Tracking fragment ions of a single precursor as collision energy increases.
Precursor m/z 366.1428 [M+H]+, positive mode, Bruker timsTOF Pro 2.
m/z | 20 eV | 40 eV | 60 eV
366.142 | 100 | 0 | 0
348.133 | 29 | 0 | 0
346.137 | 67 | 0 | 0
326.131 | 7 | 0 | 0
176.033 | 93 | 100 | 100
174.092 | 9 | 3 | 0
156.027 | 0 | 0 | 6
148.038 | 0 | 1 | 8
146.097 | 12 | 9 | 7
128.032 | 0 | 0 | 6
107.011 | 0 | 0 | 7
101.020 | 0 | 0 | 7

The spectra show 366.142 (C18H19F3N3O2+) as the strongest signal at low energy, with 176.033 (C7H5F3NO+) taking its place at high energy.
Question: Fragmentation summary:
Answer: 348.133 C18H17F3N3O+, 346.137 C18H18F2N3O2+, 176.033 C7H5F3NO+
Question: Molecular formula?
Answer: C18H18F3N3O2
Question: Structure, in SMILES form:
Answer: Cn1cc(C(=O)NC2CCCN(c3ccccc3)C2=O)c(C(F)(F)F)c1
